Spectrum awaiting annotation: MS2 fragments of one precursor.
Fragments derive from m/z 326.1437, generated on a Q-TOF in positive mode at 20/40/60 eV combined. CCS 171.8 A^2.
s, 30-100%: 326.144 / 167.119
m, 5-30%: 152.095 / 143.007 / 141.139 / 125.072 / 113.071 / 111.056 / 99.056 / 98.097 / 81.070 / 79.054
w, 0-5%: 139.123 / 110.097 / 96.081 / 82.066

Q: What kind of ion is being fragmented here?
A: [M+H]+
Q: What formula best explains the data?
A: C16H21ClFN3O
Q: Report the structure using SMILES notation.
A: CN1C2CCC1CN(C(=O)NCc1ccc(F)c(Cl)c1)CC2
